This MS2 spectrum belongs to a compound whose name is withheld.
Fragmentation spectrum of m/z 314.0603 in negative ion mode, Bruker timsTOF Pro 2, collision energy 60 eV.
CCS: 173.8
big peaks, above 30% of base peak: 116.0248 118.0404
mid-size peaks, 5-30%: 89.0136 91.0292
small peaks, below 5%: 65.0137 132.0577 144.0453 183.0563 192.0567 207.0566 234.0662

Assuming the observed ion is [M-H]-, M is 314.0603 + 1.0073 = 315.0676 Da.
Accurate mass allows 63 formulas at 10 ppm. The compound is C15H13N3O3S (-0.6 ppm, 11 rings plus double bonds).
Going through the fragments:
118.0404 C6H4N3-, loss of C9H8O3S
116.0248 C6H2N3-, loss of C9H10O3S
91.0292 C5H3N2-, loss of C10H9NO3S
89.0136 C5HN2-, loss of C10H11NO3S
Explained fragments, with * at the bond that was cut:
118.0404 *Nc1ccc(C#N)cn1
116.0248 *Nc1ccc(C#N)cn1
91.0292 *Nc1ccc(*)cn1
89.0136 *Nc1ccc(*)cn1
This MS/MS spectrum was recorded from CC1Cc2cc(S(=O)(=O)Nc3ccc(C#N)cn3)ccc2O1, which has the formula C15H13N3O3S.
